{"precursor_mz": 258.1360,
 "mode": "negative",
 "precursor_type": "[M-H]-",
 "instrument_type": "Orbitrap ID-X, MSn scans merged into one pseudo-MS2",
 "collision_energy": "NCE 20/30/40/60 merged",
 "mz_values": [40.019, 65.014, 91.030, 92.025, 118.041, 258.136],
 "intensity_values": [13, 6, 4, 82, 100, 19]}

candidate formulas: C13H17N5O (-0.1 ppm), C13H25NS2 (+1.7 ppm), C10H18FN5O2 (-4.5 ppm), C8H17F4N5 (+4.9 ppm)
formula: C13H17N5O
fragments: 118.041 C6H4N3-, 40.019 C2H2N-
smiles: C1CNC(C)C(NC(=O)c2cnc3nccn3c2)C1
name: rac-N-[(2R,3R)-2-methylpiperidin-3-yl]imidazo[1,2-a]pyrimidine-6-carboxamide
